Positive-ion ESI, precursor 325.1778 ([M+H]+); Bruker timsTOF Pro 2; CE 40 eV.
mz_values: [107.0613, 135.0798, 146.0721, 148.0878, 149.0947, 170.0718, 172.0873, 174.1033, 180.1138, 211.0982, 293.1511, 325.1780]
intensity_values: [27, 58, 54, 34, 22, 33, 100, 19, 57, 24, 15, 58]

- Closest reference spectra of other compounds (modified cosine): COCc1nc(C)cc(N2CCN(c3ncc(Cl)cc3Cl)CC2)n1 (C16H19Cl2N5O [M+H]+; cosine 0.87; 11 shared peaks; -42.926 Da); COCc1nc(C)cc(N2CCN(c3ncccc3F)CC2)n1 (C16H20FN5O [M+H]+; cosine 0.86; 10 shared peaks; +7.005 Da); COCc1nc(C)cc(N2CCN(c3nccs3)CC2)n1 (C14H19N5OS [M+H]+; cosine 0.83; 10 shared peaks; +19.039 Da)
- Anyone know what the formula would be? C17H20N6O
- Molecular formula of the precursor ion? C17H21N6O+
- how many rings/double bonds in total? 11
- Elucidated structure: COCc1nc(C)cc(N2CCN(c3cccc(C#N)n3)CC2)n1
